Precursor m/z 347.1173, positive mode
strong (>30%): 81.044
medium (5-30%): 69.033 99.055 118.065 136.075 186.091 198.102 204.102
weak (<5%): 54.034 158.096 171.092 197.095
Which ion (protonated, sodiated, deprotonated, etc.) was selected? [M+H]+. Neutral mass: 346.1100. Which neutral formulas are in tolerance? C16H18N4O3S (+0.2 ppm), C12H22F3N2O2PS (+2.5 ppm), C11H19ClN8OS (+2.7 ppm), C17H11FN8 (+2.8 ppm), C18H19ClN2O3 (+4.6 ppm); 43 CHNOPSFCl formulas within 5 ppm. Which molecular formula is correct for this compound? C16H18N4O3S. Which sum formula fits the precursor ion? C16H19N4O3S+. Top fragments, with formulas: 186.091 C12H12NO+, 118.065 C8H8N+, 81.044 C4H5N2+, 69.033 C4H5O+. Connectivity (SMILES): c1cc2c(cc1S(=O)(=O)NCc1ccn[nH]1)N(C(=O)C1CC1)CC2. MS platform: Orbitrap ID-X. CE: NCE 60.
